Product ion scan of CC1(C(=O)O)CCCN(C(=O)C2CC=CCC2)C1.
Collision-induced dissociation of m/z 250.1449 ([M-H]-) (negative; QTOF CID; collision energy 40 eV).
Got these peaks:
{96.0474, 74} [C5H6NO-] {142.0879, 999} [C7H12NO2-] {206.1552, 914} [C13H20NO-]
